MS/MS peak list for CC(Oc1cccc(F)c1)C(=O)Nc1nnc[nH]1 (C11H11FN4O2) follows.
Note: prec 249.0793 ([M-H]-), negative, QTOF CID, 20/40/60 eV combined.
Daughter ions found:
# > 30 %
177.058,137.047,111.025
# 5–30 %
249.079,135.037,109.016,91.019,83.037
Ion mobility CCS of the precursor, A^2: 154.8
